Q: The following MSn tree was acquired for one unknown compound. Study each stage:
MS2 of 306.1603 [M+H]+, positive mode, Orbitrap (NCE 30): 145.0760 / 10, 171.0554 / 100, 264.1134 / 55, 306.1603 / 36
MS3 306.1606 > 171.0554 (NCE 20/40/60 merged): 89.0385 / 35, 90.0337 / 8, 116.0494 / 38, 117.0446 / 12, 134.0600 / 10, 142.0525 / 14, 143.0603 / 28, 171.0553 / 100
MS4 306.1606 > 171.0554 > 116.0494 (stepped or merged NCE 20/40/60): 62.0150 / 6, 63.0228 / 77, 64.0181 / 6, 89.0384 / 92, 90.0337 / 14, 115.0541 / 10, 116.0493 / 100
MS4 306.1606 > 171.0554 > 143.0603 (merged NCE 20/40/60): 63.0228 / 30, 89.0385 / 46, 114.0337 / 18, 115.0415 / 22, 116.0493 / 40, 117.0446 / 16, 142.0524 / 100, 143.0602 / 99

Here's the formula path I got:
C19H20N3O+ -(C9H13N)-> C10H7N2O+ -(C2HNO)-> C8H6N+
C19H20N3O+ -(C9H13N)-> C10H7N2O+ -(CO)-> C9H7N2+
Question: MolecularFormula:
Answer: C19H19N3O
Question: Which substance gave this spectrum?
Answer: N-(3-isopropylphenyl)-4-(1H-pyrazol-1-yl)benzamide
Question: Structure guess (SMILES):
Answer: CC(C)c1cccc(NC(=O)c2ccc(-n3cccn3)cc2)c1
